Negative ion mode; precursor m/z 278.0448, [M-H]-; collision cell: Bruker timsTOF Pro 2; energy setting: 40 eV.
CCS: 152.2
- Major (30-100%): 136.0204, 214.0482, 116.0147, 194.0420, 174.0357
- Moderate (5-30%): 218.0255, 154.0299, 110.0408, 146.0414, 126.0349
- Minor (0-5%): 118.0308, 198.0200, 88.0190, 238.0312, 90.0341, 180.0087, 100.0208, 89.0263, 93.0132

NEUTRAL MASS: 279.0519
CANDIDATE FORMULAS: C11H9F4NO3 (+0.8 ppm), C8H11ClFN5O3 (-4.9 ppm), C10H15Cl2N3O2 (-7.4 ppm), C11H15ClFNO2S (+8.9 ppm); 41 CHNOPSFCl formulas within 10 ppm
FORMULA: C11H9F4NO3
FRAGMENTS: 214.0482 C10H7F3NO-; 136.0204 C7H3FNO-; 116.0147 C7H2NO-
NAME: 3-fluoro-4-(3,3,3-trifluoro-2-methylpropanamido)benzoic acid
SMILES: CC(C(=O)Nc1ccc(C(=O)O)cc1F)C(F)(F)F
